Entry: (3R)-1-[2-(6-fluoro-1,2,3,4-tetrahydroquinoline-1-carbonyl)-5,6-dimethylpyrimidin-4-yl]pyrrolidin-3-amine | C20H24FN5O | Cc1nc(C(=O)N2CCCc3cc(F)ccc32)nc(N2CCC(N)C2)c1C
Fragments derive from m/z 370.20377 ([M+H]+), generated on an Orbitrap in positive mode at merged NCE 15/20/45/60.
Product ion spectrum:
High [> 30 %]	163.09770 [C8H11N4+], 370.20327 [C20H25FN5O+]
Mid [5–30 %]	191.12902 [C10H15N4+], 70.06486 [C4H8N+], 136.08679 [C7H10N3+], 81.04446, 121.07582, 109.07579 [C6H9N2+], 122.07104 [C6H8N3+], 174.10260 [C10H12N3+]
Low [≤ 5 %]	106.05233, 176.10573 [C9H12N4+]
